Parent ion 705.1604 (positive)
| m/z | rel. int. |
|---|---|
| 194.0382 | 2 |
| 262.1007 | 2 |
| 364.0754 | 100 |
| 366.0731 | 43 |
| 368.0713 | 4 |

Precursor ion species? [2M+Na]+
Neutral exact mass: 341.0852
Which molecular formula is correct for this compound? C16H20ClNO3S
What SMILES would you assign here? CS(=O)(=O)CC1(CC(=O)N2CCCc3cccc(Cl)c32)CC1
Instrument: Bruker timsTOF Pro 2
Which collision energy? stepped 20/40/60 eV
CCS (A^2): 256.8
